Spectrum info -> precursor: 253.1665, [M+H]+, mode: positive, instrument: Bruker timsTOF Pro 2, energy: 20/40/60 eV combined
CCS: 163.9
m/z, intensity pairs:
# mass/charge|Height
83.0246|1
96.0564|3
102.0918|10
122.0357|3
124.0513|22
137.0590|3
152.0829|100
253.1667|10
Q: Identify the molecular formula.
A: C12H20N4O2
Q: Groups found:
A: alcohol; urea; pyrrolidine; pyrazole
Q: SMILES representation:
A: CCc1cc(NC(=O)N2CCC(CO)C2)n(C)n1
